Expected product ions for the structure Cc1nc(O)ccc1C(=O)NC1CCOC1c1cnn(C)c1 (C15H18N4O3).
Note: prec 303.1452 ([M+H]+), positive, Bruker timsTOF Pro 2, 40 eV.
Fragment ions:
**above 30% of base peak** 136.040 [C7H6NO2+]
**5-30%** 168.114 [C8H14N3O+]; 150.103 [C8H12N3+]; 138.103 [C7H12N3+]; 108.045 [C6H6NO+]; 80.050 [C5H6N+]
**below 5%** 133.076 [C8H9N2+]; 123.092 [C7H11N2+]; 121.076 [C7H9N2+]; 109.076 [C6H9N2+]; 95.061 [C5H7N2+]; 95.013 [C5H3O2+]
Ion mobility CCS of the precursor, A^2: 177.4
